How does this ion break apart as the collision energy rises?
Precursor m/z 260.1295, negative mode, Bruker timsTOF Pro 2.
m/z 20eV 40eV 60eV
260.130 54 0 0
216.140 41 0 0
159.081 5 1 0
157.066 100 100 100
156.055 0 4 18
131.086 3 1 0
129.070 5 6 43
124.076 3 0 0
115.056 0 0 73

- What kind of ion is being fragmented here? [M-H]-
- Molecular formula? C15H19NO3
- Structure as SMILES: CCN(CC(=O)O)C(=O)C1CC1c1ccccc1C
